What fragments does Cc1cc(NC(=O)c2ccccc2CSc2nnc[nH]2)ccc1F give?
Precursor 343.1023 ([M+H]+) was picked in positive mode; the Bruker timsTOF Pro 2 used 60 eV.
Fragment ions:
Peak m/z	89.039	90.047	91.055	109.046	118.042	121.012	136.056	149.006	164.052	185.059	198.072
relative abundance	0.23	0.35	0.22	0.83	0.30	0.31	0.30	0.77	1.00	0.33	0.71
CCS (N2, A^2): 184.0
